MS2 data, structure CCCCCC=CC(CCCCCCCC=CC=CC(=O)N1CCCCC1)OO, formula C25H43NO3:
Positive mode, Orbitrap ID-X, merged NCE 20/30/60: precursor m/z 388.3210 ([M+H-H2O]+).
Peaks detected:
55.0177	0.08 [C3H3O+]
57.0697	0.07 [C4H9+]
67.0540	0.12 [C5H7+]
69.0696	0.11 [C5H9+]
79.0539	0.08 [C6H7+]
81.0696	0.12 [C6H9+]
85.0644	0.11 [C5H9O+]
86.0961	0.23 [C5H12N+]
93.0696	0.07 [C7H9+]
95.0852	0.10 [C7H11+]
97.0644	0.06 [C6H9O+]
107.0488	0.08 [C7H7O+]
112.0754	0.07 [C6H10NO+]
257.2263	0.06 [C19H29+]
303.2322	0.10 [C20H31O2+]
388.3215	1.00 [C25H42NO2+]
